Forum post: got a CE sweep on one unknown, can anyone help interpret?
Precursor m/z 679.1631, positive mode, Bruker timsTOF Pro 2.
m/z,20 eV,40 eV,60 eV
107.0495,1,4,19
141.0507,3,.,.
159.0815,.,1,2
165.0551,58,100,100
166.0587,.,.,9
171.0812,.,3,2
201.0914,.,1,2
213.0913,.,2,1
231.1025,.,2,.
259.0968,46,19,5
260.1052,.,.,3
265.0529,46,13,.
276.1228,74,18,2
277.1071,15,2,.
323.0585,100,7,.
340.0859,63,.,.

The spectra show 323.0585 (C15H15O6S+) as the strongest signal at low energy, with 165.0551 (C9H9O3+) taking its place at high energy.
What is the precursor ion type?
[2M+H]+
Note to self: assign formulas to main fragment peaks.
340.0859 C15H18NO6S+, 323.0585 C15H15O6S+, 265.0529 C13H13O4S+, 165.0551 C9H9O3+, 107.0495 C7H7O+
Suggest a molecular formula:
C15H17NO6S
Output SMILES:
Cc1cc(S(=O)(=O)NCc2cccc(OCC(=O)O)c2)c(C)o1
